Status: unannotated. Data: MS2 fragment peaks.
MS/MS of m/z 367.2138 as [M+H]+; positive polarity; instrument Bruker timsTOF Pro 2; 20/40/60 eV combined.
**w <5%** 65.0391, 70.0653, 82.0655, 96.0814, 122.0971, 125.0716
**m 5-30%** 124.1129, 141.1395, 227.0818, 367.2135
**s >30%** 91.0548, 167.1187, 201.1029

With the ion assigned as [M+H]+, the free molecule has mass 367.2138 - 1.0073 = 366.2065.
Entry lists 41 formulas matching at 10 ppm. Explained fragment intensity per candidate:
C21H26N4O2 +2.6 ppm, 100%
C11H24F2N10O2 +3.7 ppm, 100%
C14H23FN10O +6.8 ppm, 100%
Tied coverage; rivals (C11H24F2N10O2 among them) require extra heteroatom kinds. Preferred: C21H26N4O2, +2.6 ppm, RDBE 11.
Subformula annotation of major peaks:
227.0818 C13H11N2O2+, loss of C8H16N2
201.1029 C12H13N2O+, loss of C9H14N2O
167.1187 C9H15N2O+, loss of C12H12N2O
141.1395 C8H17N2+, loss of C13H10N2O2
124.1129 C8H14N+, loss of C13H13N3O2
91.0548 C7H7+, loss of C14H20N4O2; benzyl/tropylium
Putative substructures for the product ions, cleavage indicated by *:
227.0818 *C(=O)Nc1cccn(Cc2ccccc2)c1=O
201.1029 *Nc1cccn(Cc2ccccc2)c1=O
167.1187 *C(=O)NC1CCN(C2CC2)CC1
141.1395 *NC1CCN(C2CC2)CC1
Record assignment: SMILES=O=C(Nc1cccn(Cc2ccccc2)c1=O)NC1CCN(C2CC2)CC1; formula=C21H26N4O2
